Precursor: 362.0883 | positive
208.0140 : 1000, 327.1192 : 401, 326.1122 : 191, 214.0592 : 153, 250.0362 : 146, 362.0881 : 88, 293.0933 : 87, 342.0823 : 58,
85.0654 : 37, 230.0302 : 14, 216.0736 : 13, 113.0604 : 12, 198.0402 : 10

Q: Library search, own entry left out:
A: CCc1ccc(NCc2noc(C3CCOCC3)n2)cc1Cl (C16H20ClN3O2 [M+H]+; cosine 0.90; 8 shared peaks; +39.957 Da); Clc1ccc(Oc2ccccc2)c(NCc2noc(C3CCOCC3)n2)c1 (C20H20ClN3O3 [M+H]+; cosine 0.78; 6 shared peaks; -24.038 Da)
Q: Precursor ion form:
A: [M+H]+
Q: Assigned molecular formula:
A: C15H15ClF3N3O2
Q: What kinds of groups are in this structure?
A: aniline nitrogen, benzene ring, trifluoromethyl, aryl chloride
Q: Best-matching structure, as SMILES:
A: FC(F)(F)c1cc(Cl)cc(NCc2noc(C3CCOCC3)n2)c1
Q: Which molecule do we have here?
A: 3-chloro-N-{[5-(oxan-4-yl)-1,2,4-oxadiazol-3-yl]methyl}-5-(trifluoromethyl)aniline
Q: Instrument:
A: Bruker timsTOF Pro 2
Q: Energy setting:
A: 20 eV
Q: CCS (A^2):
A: 174.7
